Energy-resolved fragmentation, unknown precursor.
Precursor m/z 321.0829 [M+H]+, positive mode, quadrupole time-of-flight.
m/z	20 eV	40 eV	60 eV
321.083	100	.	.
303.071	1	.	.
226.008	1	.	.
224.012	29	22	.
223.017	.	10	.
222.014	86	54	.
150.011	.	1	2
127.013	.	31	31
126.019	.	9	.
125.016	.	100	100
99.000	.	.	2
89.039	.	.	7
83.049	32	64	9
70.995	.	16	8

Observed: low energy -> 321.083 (C16H18ClN2OS+) base peak; high energy -> 125.016 (C7H6Cl+) base peak.
Which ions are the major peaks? 222.014 C11H9ClNS+; 125.016 C7H6Cl+; 83.049 C5H7O+
Give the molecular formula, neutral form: C16H17ClN2OS
What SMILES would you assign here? c1cc(Cl)ccc1Cc1nc(CNC(=O)C2(C)CC2)cs1
Putative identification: N-({2-[(4-chlorophenyl)methyl]-1,3-thiazol-4-yl}methyl)-1-methylcyclopropane-1-carboxamide
